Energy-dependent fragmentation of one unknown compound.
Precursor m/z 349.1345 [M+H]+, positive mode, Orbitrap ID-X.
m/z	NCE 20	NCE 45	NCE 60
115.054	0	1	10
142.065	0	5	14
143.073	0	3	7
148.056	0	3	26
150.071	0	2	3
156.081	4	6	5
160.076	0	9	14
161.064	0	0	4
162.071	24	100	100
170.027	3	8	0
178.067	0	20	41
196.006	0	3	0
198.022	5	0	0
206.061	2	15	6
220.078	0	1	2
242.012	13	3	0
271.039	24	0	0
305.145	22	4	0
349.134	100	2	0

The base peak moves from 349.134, C21H18FN2O2+, at the lowest energy to 162.071, C10H9FN+, at the highest.
{"formula": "C21H17FN2O2", "class": "Organoheterocyclic compounds > Indoles and derivatives > Indolyl carboxylic acids and derivatives", "smiles": "Cc1c(Cc2ccc3ccccc3n2)c2cc(F)ccc2n1CC(=O)O"}
